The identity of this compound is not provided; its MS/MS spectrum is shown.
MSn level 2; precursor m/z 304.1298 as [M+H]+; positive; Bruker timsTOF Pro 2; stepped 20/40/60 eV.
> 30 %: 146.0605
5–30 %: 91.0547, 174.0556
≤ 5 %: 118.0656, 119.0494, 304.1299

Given [M+H]+, one obtains M = 304.1298 - 1.0073 = 303.1225 Da.
Exam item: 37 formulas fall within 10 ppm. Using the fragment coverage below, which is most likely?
C15H17N3O4 +2.0 ppm, 100%
C9H18N7O3P +5.4 ppm, 100%
C13H14FN7O -6.1 ppm, 82%
C15H17F4NO -6.9 ppm, 82%
Parsimony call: C15H17N3O4 (+2.0 ppm, RDBE 9) beats C9H18N7O3P, which covers the fragments equally but needs more heteroatom kinds.
Candidate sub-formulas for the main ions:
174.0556 C10H8NO2+, loss of C5H10N2O2
146.0605 C9H8NO+, loss of C6H10N2O3
119.0494 C8H7O+, loss of C7H11N3O3
91.0547 C7H7+, loss of C8H11N3O4; benzyl/tropylium
The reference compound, NC(=O)C1CN(C(=O)CN2Cc3ccccc3C2=O)CCO1, has the formula C15H17N3O4.
